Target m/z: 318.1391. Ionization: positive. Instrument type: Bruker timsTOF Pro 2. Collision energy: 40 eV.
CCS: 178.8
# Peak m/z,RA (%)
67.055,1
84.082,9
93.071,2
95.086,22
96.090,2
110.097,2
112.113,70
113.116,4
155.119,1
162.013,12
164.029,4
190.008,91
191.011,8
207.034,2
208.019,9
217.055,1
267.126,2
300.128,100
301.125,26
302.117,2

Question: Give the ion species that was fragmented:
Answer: [M+H]+
Question: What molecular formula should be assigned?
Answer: C15H19N5OS
Question: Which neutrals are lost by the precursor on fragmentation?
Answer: H2O (water) to 300.128
Question: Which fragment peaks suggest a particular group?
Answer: 84.082 = tetrahydropyridinium (piperidine type)
Question: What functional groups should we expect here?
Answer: amide; primary amine; piperidine; thiazole; pyrimidine
Question: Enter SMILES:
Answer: CC(N)C1CCCCN1C(=O)c1csc(-c2ncccn2)n1
Question: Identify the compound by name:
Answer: 1-{1-[2-(pyrimidin-2-yl)-1,3-thiazole-4-carbonyl]piperidin-2-yl}ethan-1-amine
